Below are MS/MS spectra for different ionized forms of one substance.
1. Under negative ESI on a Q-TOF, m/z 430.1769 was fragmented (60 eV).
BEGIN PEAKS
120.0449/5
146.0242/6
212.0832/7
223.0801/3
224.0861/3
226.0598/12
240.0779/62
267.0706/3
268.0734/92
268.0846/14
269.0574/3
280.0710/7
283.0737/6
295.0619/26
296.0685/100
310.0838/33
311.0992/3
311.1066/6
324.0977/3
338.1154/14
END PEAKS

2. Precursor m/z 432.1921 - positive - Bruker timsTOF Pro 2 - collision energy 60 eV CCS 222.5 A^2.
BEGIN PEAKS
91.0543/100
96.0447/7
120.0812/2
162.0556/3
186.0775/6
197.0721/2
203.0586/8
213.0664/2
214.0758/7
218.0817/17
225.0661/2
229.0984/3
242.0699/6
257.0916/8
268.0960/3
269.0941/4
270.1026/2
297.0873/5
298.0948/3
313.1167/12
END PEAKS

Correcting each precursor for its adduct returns 431.1842 from 430.1769 as [M-H]-, 431.1848 from 432.1921 as [M+H]+.
Give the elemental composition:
C25H25N3O4
Q: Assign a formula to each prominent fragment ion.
from the [M+H]+ precursor, 313.1167 C17H17N2O4+; 297.0873 C16H13N2O4+; 257.0916 C14H13N2O3+; 203.0586 C14H7N2+; 91.0543 C7H7+
Propose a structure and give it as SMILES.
COc1cc(C=Cc2nc3c(c(=O)[nH]2)CN(Cc2ccccc2)CC3)cc2c1OCCO2
